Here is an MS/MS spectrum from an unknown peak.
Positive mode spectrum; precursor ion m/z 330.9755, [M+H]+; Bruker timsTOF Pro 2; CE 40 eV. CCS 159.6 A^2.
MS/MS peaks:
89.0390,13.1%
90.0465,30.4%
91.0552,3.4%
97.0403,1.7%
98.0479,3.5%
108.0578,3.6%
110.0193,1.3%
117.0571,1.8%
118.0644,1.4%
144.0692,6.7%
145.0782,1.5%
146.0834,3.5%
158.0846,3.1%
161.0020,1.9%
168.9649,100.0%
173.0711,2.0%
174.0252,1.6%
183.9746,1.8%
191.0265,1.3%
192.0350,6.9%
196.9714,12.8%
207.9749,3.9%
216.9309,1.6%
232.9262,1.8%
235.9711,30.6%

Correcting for [M+H]+, the parent compound comes out at 330.9755 - 1.0073 = 329.9682 Da.
Allowing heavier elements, C11H11BrN2O3S fits at +2.6 ppm (RDBE 7).
Given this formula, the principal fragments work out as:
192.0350 C9H8N2OS+, loss of C2H4BrO2
168.9649 C7H6Br+, loss of C4H6N2O3S
98.0479 C4H6N2O+, loss of C7H6BrO2S
90.0465 C7H6+, loss of C4H6BrN2O3S
89.0390 C7H5+, loss of C4H7BrN2O3S
Interpreted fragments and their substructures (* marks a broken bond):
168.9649 *c1cc(C)ccc1Br
98.0479 *Nc1cc(C)on1
90.0465 *c1ccc(C)cc1*
89.0390 *c1ccc(C)cc1*
Answer: C11H11BrN2O3S, Brc1ccc(C)cc1S(=O)(=O)Nc1cc(C)on1
